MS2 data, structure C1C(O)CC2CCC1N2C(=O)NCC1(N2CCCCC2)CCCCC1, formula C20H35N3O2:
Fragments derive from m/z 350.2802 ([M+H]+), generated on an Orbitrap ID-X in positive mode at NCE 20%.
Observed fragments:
abundant: m/z 350.2796 [C20H36N3O2+]
less abundant: m/z 265.1909 [C15H25N2O2+] / 223.1805 [C13H23N2O+]
low abundance: m/z 86.0963 [C5H12N+]
